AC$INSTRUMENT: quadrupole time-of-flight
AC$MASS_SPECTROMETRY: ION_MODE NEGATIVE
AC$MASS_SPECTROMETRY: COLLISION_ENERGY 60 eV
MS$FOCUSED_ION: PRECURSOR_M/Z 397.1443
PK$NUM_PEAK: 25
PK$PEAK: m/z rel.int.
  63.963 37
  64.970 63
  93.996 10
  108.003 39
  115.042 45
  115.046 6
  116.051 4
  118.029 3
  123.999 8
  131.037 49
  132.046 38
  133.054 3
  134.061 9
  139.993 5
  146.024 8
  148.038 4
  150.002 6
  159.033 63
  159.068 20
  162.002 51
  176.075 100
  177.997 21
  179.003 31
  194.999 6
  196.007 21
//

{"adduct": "[M-H]-", "formula": "C18H26N2O6S", "precursor_ion": "C18H25N2O6S-", "smiles": "CC(O)C(NC(=O)c1cccc(S(=O)(=O)N(C)C2CCCCC2)c1)C(=O)O"}
